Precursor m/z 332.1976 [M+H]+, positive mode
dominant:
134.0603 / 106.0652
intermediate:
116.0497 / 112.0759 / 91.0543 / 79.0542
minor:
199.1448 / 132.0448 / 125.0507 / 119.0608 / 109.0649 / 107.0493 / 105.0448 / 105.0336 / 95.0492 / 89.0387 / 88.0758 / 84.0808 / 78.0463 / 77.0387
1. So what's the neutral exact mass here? 331.1896
2. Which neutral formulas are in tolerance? C11H25N9OS (+0.1 ppm), C18H25N3O3 (+2.2 ppm), C17H30ClNO3 (-3.3 ppm), C14H29F3NO2P (+4.6 ppm), C13H26ClN7O (+4.8 ppm); 13 CHNOPSFCl formulas within 5 ppm
3. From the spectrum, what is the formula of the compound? C18H25N3O3
4. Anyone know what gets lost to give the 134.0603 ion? C10H18N2O2
5. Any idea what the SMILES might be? C(=O)(C1CCN(C(=O)c2ccccc2NC)CC1)N1CCOCC1
6. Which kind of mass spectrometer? Orbitrap ID-X
7. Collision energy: NCE 60%
